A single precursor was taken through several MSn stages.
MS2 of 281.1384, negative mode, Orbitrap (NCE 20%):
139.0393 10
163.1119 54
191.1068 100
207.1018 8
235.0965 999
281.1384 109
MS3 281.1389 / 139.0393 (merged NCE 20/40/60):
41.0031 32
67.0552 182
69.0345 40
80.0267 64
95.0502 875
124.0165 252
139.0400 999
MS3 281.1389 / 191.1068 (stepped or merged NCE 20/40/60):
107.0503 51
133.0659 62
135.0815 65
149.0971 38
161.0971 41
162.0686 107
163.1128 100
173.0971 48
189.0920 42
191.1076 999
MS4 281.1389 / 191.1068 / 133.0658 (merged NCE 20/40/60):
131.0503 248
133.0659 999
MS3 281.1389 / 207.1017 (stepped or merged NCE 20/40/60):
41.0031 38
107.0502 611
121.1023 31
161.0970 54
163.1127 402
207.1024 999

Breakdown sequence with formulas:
C15H21O5-, minus C8H14O2 gives C7H7O3-
C15H21O5-, minus C3H6O3 gives C12H15O2-, minus C3H6O gives C9H9O-
C15H21O5-, minus C3H6O2 gives C12H15O3-
Adduct: [M-H]-
Formula: C15H22O5
Smiles: CCOC(=O)C1C2CCC(=O)C2CC(CC)C1C(=O)O
